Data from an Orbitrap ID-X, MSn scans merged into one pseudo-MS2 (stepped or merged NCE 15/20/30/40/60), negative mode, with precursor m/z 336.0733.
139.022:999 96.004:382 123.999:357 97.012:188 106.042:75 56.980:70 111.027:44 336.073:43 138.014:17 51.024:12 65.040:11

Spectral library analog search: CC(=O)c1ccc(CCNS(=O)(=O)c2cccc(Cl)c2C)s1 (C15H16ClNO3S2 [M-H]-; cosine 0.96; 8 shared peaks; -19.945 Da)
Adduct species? [M-H]-
Molecular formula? C16H19NO3S2
What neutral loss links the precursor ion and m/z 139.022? C9H11NO2S
Structure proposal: CC(=O)c1ccc(CCNS(=O)(=O)Cc2cccc(C)c2)s1
